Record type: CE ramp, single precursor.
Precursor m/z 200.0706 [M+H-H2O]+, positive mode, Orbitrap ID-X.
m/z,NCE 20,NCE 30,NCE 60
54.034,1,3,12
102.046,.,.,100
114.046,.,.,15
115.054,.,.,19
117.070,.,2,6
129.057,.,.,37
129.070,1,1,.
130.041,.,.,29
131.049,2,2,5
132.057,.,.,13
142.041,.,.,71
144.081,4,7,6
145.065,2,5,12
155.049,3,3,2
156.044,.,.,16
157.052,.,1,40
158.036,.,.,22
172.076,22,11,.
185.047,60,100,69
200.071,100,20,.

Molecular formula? C12H11NO3. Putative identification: 4-(2-methoxyphenyl)-1H-pyrrole-3-carboxylic acid. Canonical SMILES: COc1ccccc1-c1c[nH]cc1C(=O)O.
